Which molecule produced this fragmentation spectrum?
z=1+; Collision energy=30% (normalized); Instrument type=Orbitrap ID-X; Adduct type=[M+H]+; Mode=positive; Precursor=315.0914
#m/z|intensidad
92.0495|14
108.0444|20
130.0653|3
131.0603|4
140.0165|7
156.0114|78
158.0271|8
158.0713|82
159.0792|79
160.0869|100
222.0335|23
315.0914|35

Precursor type [M+H]+; M(neutral) = 315.0914 - 1.0073 = 314.0841 Da.
The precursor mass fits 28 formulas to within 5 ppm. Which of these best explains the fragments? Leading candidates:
C7H16ClFN8OS +0.3 ppm, 80%
C15H14N4O2S +1.2 ppm, 100%
C12H15FN4O3S -2.4 ppm, 100%
Parsimony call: C15H14N4O2S (+1.2 ppm, RDBE 11) beats C12H15FN4O3S, which covers the fragments equally but needs more heteroatom kinds.
Explained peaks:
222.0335 C9H8N3O2S+, loss of C6H7N
160.0869 C9H10N3+, loss of C6H5NO2S
159.0792 C9H9N3+, loss of C6H6NO2S
158.0713 C9H8N3+, loss of C6H7NO2S
158.0271 C6H8NO2S+, loss of C9H7N3
156.0114 C6H6NO2S+, loss of C9H9N3
92.0495 C6H6N+, loss of C9H9N3O2S
These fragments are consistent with sulfaphenazole, C15H14N4O2S (Nc1ccc(S(=O)(=O)Nc2ccnn2-c2ccccc2)cc1).
What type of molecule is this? Organoheterocyclic compounds > Azoles > Pyrazoles
